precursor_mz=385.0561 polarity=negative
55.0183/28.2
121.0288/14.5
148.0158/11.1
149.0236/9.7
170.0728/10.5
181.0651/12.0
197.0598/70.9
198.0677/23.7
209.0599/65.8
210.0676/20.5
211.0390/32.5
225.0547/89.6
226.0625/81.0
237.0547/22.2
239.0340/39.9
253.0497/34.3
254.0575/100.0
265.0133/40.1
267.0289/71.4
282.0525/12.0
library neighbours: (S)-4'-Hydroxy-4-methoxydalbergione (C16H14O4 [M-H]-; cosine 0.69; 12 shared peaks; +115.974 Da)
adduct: [M-H]-
neutral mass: 386.0638
candidate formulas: C19H14O9 (-1.1 ppm), C10H22ClF2N2O5PS (-2.6 ppm), C12H11FN6O8 (+2.9 ppm), C19H18Cl2F2O2 (-4.7 ppm); 107 CHNOPSFCl formulas within 5 ppm
formula: C19H14O9
fragments: 267.0289 C15H7O5-, 254.0575 C15H10O4-, 253.0497 C15H9O4-
np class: Polyketides; Aromatic polyketides; Depsidones
smiles: COc1cc(C)c2c(c1C=O)Oc1c(c(C)c(O)c3c1C(O)OC3=O)OC2=O
name: Stictic acid
instrument: Orbitrap ID-X
collision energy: 60% (normalized)
